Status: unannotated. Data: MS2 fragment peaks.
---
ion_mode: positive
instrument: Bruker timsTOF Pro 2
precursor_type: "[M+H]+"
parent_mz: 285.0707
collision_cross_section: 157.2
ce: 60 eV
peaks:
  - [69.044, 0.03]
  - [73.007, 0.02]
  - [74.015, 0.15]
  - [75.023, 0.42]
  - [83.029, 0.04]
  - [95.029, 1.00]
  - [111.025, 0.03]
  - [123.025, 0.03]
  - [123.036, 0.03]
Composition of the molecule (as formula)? C12H13FN2O3S. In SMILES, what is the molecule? CC(C)c1noc(CS(=O)(=O)c2ccccc2F)n1.
